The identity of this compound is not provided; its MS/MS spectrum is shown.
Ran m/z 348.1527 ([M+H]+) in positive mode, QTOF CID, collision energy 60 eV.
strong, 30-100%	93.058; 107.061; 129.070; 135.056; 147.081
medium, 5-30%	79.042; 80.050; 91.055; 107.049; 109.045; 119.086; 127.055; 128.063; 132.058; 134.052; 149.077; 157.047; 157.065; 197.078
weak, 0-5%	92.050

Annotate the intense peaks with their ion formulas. 197.078 C11H11F2O+; 107.049 C7H7O+; 80.050 C5H6N+. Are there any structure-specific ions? 91.055 = benzyl/tropylium. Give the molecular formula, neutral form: C18H19F2N3O2. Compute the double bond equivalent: 10. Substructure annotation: urea, benzene ring, pyridine. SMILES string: O=C(NCc1ccncc1)NC1CCCc2cc(OC(F)F)ccc21.
